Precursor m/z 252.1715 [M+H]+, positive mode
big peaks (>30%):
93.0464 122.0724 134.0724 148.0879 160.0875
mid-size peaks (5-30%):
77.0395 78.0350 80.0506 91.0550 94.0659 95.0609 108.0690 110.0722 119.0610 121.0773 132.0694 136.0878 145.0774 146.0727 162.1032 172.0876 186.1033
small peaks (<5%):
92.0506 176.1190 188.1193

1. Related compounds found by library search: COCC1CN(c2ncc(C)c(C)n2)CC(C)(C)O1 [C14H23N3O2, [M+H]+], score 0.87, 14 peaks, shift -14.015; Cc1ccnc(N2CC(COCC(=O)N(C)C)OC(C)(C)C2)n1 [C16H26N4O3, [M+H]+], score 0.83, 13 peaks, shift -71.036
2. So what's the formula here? C13H21N3O2
3. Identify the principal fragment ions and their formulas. 148.0879 C8H10N3+; 122.0724 C6H8N3+; 93.0464 C5H5N2+
4. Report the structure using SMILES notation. C1N(c2nccc(C)n2)CC(COC)OC1(C)C
5. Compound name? 6-(methoxymethyl)-2,2-dimethyl-4-(4-methylpyrimidin-2-yl)morpholine
6. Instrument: Bruker timsTOF Pro 2
7. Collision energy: 60 eV
8. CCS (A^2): 155.7
